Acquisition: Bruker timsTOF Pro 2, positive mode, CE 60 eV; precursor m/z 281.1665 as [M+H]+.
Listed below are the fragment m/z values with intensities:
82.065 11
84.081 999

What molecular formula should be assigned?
C15H21FN2O2
Key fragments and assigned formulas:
84.081 C5H10N+
Index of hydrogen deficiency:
6
Write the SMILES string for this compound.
CC(COc1cccc(F)c1)NC(=O)C1CCCCN1
Best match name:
N-[1-(3-fluorophenoxy)propan-2-yl]piperidine-2-carboxamide
